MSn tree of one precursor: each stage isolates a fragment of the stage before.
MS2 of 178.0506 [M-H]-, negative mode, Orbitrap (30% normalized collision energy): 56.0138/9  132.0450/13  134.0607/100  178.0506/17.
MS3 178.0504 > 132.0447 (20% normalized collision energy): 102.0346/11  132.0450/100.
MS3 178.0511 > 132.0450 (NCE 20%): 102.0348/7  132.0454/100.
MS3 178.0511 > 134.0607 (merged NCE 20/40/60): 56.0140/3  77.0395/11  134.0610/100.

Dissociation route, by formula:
C9H8NO3- -(CH2O2)-> C8H6NO-
C9H8NO3- -(CH2O2)-> C8H6NO-
C9H8NO3- -(CO2)-> C8H8NO-
1. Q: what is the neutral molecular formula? C9H9NO3
2. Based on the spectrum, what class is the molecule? Benzoic acids and derivatives
3. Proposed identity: Hippuric acid
4. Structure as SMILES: O=C(O)CNC(=O)c1ccccc1
5. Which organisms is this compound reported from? Homo sapiens
